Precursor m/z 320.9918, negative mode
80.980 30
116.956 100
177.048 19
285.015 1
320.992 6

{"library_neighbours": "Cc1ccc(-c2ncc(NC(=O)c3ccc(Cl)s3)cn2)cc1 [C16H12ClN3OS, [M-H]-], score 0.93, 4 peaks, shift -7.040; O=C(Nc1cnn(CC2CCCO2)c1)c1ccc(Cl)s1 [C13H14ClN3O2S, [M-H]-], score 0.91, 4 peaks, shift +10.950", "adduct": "[M-H]-", "formula": "C14H11ClN2OS2", "fragments": "80.980 C4HS-", "groups": "amide, benzene ring, thiophene, thiazole, aryl chloride", "smiles": "CCc1cccc2sc(NC(=O)c3ccc(Cl)s3)nc12", "instrument": "Orbitrap ID-X", "collision_energy": "NCE 45"}
